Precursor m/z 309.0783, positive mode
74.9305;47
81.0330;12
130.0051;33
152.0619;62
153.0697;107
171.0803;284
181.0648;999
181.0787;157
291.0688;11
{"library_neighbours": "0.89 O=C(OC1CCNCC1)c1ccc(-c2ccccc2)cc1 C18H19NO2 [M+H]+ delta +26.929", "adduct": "[M+H]+", "candidate_formulas": "C12H14F2O7 (+0.9 ppm), C9H14F5N2O2P (-0.9 ppm), C9H9FN10S (-2.0 ppm), C18H13ClN2O (-2.0 ppm), C15H13FO6 (+4.6 ppm); 32 CHNOPSFCl formulas within 5 ppm", "formula": "C18H13ClN2O", "fragments": "181.0648 C13H9O+; 153.0697 C12H9+; 152.0619 C12H8+", "smiles": "O=C(Nc1ccc(Cl)cn1)c1ccc2c3c(cccc13)CC2", "instrument": "Orbitrap ID-X", "collision_energy": "NCE 60"}
